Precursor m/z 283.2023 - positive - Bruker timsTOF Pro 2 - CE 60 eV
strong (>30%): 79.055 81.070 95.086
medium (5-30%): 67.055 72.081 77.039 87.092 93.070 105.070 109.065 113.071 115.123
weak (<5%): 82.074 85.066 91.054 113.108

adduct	[M+H]+
formula	C15H26N2O3
smiles	CN1CCCN(C(=O)CC2(CC(=O)O)CCCC2)CC1
